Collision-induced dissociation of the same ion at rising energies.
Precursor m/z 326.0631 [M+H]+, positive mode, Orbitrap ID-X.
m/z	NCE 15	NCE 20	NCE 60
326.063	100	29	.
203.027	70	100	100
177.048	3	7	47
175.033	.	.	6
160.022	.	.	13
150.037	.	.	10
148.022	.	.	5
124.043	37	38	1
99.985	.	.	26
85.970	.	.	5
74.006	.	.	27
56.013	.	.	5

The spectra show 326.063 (C13H16N3O3S2+) as the strongest signal at low energy, with 203.027 (C10H7N2OS+) taking its place at high energy.
FORMULA: C13H15N3O3S2
SMILES: c1(-c2ccccc2)cc(NC(=O)NCCS(C)(=O)=O)sn1
